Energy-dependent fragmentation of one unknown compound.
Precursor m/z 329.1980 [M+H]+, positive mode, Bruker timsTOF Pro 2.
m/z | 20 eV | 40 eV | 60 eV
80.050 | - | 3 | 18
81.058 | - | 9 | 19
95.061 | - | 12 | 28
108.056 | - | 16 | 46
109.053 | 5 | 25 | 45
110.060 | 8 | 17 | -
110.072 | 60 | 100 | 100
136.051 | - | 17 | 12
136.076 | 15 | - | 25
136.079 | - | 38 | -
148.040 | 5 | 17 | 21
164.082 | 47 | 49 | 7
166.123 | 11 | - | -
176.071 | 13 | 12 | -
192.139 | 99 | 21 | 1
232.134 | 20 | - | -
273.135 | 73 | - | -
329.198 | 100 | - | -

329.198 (C18H25N4O2+) is most intense at low collision energy but is overtaken by 110.072 (C5H8N3+) at high collision energy.
- What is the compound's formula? C18H24N4O2
- Structure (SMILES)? CC(C)COc1cccc(NC2CCN(c3cnn(C)c3)C2=O)c1
